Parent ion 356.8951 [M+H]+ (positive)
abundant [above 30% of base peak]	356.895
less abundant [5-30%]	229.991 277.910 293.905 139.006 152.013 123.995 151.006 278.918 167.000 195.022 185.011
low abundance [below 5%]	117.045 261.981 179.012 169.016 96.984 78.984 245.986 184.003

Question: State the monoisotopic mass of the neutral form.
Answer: 355.8883
Question: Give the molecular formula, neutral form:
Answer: C8H6ClIN2O2S
Question: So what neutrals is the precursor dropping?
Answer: I (an iodine radical) to 229.991
Question: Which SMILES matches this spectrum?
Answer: CS(=O)(=O)c1nc2cc(I)c(Cl)cc2[nH]1
Question: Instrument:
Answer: Orbitrap ID-X, MSn scans merged into one pseudo-MS2
Question: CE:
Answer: stepped or merged NCE 20/40/45/60
